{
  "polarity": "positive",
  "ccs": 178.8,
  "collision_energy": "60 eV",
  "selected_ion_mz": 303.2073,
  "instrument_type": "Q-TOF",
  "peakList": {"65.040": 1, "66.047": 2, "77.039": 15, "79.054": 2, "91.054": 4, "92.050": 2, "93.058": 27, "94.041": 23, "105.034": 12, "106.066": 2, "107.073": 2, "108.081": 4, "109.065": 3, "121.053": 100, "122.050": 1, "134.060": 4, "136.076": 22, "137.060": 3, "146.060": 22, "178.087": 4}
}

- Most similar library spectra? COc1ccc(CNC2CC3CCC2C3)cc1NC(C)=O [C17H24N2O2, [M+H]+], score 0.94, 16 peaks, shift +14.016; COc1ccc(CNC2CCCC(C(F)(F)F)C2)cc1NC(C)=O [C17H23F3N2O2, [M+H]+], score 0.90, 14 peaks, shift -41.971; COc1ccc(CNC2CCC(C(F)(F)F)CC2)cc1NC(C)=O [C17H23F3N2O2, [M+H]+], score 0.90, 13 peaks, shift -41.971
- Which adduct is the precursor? [M+H]+
- Formula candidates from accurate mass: C18H26N2O2 (+2.0 ppm), C8H24F2N8O2 (+3.3 ppm), C16H31O3P (-3.5 ppm), C11H23FN8O (+7.1 ppm), C15H30N2O2S (-9.2 ppm); 10 CHNOPSFCl formulas within 10 ppm
- Determine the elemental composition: C18H26N2O2
- Formula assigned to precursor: C18H27N2O2+
- Fragmentation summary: 146.060 C9H8NO+, 136.076 C8H10NO+, 121.053 C7H7NO+, 93.058 C6H7N+, 77.039 C6H5+
- Elucidated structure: COc1ccc(CNC2CCC23CCCC3)cc1NC(C)=O
